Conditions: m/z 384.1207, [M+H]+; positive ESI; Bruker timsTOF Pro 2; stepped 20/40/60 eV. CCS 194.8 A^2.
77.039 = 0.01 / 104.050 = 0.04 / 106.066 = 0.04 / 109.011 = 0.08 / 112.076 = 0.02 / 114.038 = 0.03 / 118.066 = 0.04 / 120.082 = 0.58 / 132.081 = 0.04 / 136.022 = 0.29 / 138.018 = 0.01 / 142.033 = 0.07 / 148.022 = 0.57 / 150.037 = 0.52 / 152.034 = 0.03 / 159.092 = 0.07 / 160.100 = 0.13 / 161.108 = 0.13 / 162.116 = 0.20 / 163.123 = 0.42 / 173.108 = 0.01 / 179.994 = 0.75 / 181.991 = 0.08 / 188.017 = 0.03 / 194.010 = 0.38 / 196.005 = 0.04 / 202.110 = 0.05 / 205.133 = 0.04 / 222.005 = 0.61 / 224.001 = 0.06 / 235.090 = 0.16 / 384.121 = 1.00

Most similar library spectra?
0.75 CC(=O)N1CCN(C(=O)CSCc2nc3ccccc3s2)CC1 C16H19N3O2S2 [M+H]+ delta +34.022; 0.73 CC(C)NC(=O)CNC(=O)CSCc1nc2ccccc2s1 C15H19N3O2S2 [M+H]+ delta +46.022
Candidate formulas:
C15H24F2NO4PS (+0.7 ppm), C20H21N3OS2 (+2.1 ppm), C14H23F2N3O3S2 (-3.8 ppm), C13H18FN9S2 (+6.2 ppm), C17H17N7O2S (-7.9 ppm); 132 CHNOPSFCl formulas within 10 ppm
Molecular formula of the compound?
C20H21N3OS2
Top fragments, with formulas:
222.005 C10H8NOS2+, 179.994 C8H6NS2+, 120.082 C8H10N+
Q: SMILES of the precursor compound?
O=C(CSCc1nc2ccccc2s1)N1CCN(c2ccccc2)CC1
